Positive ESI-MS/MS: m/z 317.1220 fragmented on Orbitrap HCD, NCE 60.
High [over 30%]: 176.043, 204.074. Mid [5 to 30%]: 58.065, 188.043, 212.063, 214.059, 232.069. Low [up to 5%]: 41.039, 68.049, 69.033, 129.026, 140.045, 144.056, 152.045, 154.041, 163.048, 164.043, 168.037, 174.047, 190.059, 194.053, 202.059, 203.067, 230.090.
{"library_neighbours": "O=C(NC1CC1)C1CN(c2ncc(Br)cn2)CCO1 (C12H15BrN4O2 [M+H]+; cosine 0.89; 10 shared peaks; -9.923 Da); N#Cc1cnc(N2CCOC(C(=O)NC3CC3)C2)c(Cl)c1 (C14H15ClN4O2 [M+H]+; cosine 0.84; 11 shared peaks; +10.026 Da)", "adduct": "[M+H]+", "formula": "C13H15F3N4O2", "fragments": "232.069 C9H9F3N3O+, 214.059 C9H7F3N3+, 204.074 C8H9F3N3+, 176.043 C6H5F3N3+, 58.065 C3H8N+", "groups": "amide; morpholine; pyrimidine; trifluoromethyl", "smiles": "O=C(NC1CC1)C1CN(c2nccc(C(F)(F)F)n2)CCO1"}
